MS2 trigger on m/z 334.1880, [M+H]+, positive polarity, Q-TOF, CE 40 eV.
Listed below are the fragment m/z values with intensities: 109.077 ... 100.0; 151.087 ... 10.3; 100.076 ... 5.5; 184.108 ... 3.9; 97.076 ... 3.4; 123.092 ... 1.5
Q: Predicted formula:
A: C16H23N5O3
Q: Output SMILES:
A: Cc1noc(C2CN(C(=O)CCc3cnn(C)c3C)CC(C)O2)n1
